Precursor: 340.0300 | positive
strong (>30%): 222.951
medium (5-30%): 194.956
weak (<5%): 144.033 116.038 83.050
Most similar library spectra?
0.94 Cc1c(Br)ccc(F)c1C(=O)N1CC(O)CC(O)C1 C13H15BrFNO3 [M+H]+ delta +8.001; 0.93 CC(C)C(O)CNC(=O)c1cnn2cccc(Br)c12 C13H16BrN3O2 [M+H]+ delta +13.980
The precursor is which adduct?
[M+H]+
Which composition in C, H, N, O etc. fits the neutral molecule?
C13H14BrN3O3
Assigned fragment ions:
222.951 C8H4BrN2O+, 194.956 C7H4BrN2+
Annotated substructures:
amide, alcohol, pyridine, pyrazole, aryl bromide
Inferred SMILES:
O=C(NC1CCOCC1O)c1cnn2cccc(Br)c12
MS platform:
Bruker timsTOF Pro 2
CE:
40 eV
CCS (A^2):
162.6
